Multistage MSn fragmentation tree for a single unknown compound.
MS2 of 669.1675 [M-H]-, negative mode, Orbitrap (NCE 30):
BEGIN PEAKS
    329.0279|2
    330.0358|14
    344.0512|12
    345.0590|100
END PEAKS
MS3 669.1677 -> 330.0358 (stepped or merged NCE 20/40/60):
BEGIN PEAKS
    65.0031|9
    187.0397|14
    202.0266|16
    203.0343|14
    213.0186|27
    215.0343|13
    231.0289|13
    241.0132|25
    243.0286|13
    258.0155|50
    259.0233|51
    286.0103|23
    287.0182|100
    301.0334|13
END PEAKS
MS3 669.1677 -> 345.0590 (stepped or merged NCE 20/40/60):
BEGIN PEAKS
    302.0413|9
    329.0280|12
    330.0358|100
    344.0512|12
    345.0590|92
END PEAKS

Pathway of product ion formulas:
C29H33O18- -(C13H23O10)-> C16H10O8-
C29H33O18- -(C12H20O10)-> C17H13O8-
Q: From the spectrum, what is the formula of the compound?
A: C29H34O18
Q: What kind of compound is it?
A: Phenylpropanoids and polyketides > Flavonoids > Flavonoid glycosides
Q: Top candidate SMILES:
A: COc1cc(-c2oc3cc(O)c(OC)c(O)c3c(=O)c2OC2OC(COC3OC(CO)C(O)C(O)C3O)C(O)C(O)C2O)ccc1O
Q: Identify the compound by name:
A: Spinacetin 3-gentiobioside
